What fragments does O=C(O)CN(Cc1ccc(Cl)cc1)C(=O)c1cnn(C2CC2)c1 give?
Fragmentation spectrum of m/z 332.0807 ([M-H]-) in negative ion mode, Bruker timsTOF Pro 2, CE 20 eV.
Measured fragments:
125.017 (39, C7H6Cl-), 149.072 (58, C8H9N2O-), 180.022 (166, C9H7ClNO-), 207.033 (27), 221.049 (28), 231.033 (105, C12H8ClN2O-), 231.069 (29), 248.059 (35, C12H11ClN3O-), 261.079 (72), 273.067 (83), 288.090 (336, C15H15ClN3O-), 332.080 (999, C16H15ClN3O3-)
Collision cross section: 182.7
